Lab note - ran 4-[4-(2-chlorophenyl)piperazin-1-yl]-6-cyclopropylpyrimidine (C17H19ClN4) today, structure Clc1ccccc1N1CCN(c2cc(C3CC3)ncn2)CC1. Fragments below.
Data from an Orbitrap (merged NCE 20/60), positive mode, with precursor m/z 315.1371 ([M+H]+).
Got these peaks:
108.0807 (4), 118.0650 (6, C8H8N+), 119.0728 (2, C8H9N+), 121.0759 (13, C7H9N2+), 134.0838 (4, C8H10N2+), 135.0916 (14), 138.0105 (3, C7H5ClN+), 148.0868 (3, C8H10N3+), 154.0417 (2, C8H9ClN+), 162.1025 (22, C9H12N3+), 315.1370 (100, C17H20ClN4+)
